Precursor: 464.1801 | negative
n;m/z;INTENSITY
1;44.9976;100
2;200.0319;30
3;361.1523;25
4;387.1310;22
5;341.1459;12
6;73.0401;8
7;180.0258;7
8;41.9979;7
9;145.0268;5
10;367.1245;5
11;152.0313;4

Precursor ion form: [M+HCOO]-. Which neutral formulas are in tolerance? C22H24F3N3O2 (-0.4 ppm), C16H32ClF2N3O3S (-0.5 ppm), C17H30N3O7P (-0.6 ppm), C13H27F2N5O8 (-2.1 ppm), C19H25F4N3O3 (-3.1 ppm); 63 CHNOPSFCl formulas within 5 ppm. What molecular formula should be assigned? C22H24F3N3O2. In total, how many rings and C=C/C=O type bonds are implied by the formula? 11. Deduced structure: CNC(=O)N1CCCC(c2cccc(C(=O)NCc3ccc(C(F)(F)F)cc3)c2)C1. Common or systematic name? N-METHYL-3-[3-({[4-(TRIFLUOROMETHYL)PHENYL]METHYL}CARBAMOYL)PHENYL]PIPERIDINE-1-CARBOXAMIDE. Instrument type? Orbitrap ID-X. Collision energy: NCE 60%.
